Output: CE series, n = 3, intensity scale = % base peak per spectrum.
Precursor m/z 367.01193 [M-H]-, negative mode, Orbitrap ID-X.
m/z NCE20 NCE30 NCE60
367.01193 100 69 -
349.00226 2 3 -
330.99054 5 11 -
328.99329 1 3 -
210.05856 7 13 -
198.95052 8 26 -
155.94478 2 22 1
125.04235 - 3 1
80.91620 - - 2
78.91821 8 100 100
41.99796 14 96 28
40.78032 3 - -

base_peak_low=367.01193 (C15H16BrN2O2S-); base_peak_high=78.91821 (Br-)
Formula	C15H17BrN2O2S
Smiles	O=C(NCCC(CCO)c1cccs1)c1cncc(Br)c1
